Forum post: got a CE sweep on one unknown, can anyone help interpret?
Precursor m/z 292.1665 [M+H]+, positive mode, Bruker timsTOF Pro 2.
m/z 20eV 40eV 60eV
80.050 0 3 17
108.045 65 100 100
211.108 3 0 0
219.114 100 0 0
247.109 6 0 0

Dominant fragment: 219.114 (C12H15N2O2+) at low energy, 108.045 (C6H6NO+) at high energy.
1. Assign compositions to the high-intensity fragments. 219.114 C12H15N2O2+; 108.045 C6H6NO+; 80.050 C5H6N+
2. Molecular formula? C15H21N3O3
3. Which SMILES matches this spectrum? c1(C(=O)N2C(C(=O)N(C)C)CC3OCCC32)cccn1C
